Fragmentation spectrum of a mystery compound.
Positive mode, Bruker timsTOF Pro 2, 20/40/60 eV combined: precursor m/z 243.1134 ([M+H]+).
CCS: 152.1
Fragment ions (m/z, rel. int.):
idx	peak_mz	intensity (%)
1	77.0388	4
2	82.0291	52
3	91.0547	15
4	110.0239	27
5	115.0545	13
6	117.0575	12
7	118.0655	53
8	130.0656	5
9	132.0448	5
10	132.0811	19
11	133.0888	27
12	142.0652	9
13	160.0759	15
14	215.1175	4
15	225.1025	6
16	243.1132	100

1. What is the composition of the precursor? C14H15N2O2+
2. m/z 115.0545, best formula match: C9H7+
3. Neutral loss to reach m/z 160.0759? C4H5NO
4. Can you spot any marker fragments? 91.0547 = benzyl/tropylium
5. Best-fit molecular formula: C14H14N2O2
6. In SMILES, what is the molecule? Cc1cc(C(=O)N2c3ccccc3CC2C)on1
7. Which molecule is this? 2-methyl-1-(3-methyl-1,2-oxazole-5-carbonyl)-2,3-dihydro-1H-indole
